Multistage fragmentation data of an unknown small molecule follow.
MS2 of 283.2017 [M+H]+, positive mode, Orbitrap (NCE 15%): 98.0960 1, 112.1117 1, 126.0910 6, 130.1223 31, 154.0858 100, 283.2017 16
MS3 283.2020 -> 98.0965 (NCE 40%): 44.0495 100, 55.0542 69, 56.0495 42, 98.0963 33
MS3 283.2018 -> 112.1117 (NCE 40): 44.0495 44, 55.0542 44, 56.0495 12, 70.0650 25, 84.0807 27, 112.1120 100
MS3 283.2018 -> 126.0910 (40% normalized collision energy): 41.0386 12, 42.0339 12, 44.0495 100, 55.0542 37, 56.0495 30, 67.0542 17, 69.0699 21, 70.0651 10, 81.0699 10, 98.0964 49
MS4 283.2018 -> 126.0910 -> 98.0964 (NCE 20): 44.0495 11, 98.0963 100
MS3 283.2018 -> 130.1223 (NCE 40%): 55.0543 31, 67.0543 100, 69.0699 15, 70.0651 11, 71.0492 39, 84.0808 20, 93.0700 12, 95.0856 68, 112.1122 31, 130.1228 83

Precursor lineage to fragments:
C15H27N2O3+ -(C9H15NO3)-> C6H12N+
C15H27N2O3+ -(C8H13NO3)-> C7H14N+
C15H27N2O3+ -(C8H15NO2)-> C7H12NO+ -(CO)-> C6H12N+
C15H27N2O3+ -(C8H11NO2)-> C7H16NO+
{"formula": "C15H26N2O3", "smiles": "OCCC1CCCCN1C(=O)CN1CCCCCC1=O", "name": "1-{2-[2-(2-hydroxyethyl)piperidin-1-yl]-2-oxoethyl}azepan-2-one"}
